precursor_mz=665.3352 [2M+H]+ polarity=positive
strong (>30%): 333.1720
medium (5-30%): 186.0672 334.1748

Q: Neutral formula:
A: C20H20N4O
Q: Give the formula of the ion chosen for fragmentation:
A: C40H41N8O2+
Q: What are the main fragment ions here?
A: 333.1720 C20H21N4O+, 186.0672 C10H8N3O+
Q: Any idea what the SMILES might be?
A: Cc1c(C(=O)N2CCc3ccccc3C2C)cnn1-c1ccccn1
Q: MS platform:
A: Bruker timsTOF Pro 2
Q: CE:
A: 40 eV
Q: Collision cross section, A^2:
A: 253.1
